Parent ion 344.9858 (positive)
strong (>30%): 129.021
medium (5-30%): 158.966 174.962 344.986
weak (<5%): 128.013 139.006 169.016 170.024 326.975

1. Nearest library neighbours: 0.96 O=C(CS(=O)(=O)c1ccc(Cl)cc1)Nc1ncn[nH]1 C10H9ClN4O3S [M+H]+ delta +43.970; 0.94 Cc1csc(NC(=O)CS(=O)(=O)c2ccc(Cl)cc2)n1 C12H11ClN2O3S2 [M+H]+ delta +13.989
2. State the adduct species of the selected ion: [M+H]+
3. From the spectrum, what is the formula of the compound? C13H10Cl2N2O3S
4. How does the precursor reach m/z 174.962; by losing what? C7H7ClN2O
5. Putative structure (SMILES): O=C(CS(=O)(=O)c1ccc(Cl)cc1)Nc1ccc(Cl)cn1
6. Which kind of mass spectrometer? Orbitrap ID-X
7. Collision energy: NCE 30%
